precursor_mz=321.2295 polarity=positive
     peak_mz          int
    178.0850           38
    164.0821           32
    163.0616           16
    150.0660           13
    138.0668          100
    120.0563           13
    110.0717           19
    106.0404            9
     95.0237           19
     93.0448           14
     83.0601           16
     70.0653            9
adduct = [M+H]+
formula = C17H28N4O2
name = 2-(2-methylpropoxy)-6-[4-(oxan-4-yl)piperazin-1-yl]pyrazine
smiles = CC(C)COc1cncc(N2CCN(C3CCOCC3)CC2)n1
instrument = Bruker timsTOF Pro 2
collision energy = 60 eV
ccs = 182.0
